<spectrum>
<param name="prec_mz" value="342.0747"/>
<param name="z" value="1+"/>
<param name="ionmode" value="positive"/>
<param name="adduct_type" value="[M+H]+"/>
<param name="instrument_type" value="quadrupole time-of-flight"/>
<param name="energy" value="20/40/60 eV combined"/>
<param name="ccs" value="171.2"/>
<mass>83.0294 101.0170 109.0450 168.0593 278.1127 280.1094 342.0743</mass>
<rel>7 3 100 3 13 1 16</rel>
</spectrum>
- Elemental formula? C14H16FN3O2S2
- Write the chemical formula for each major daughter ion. 168.0593 C7H10N3S+, 109.0450 C7H6F+, 101.0170 C3H5N2S+
- SMILES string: O=S(=O)(Cc1ccc(F)cc1)N1CCN(c2nccs2)CC1
